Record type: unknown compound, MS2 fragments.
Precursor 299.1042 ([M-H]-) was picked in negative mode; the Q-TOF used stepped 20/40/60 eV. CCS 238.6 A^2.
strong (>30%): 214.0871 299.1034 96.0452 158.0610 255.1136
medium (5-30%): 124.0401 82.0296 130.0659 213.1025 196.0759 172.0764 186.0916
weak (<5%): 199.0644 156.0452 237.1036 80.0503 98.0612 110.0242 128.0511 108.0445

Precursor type [M-H]-; M(neutral) = 299.1042 + 1.0073 = 300.1115 Da.
43 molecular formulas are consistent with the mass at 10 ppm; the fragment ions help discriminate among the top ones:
C16H16N2O4 +1.6 ppm, 92%
C10H17N6O3P +5.0 ppm, 86%
C9H13FN8O3 +6.7 ppm, 86%
Chosen: C16H16N2O4. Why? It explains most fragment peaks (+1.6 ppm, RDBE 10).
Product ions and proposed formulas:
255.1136 C15H15N2O2-, loss of carbon dioxide (CO2)
214.0871 C13H12NO2-, loss of C3H3NO2
158.0610 C10H8NO-, loss of C6H7NO3
130.0659 C9H8N-, loss of C7H7NO4
124.0401 C6H6NO2-, loss of C10H9NO2
96.0452 C5H6NO-, loss of C11H9NO3
82.0296 C4H4NO-, loss of C12H11NO3
Conclusion: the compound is Cc1nc(C)c(C(=O)N2Cc3ccccc3CC2C(=O)O)o1, formula C16H16N2O4.
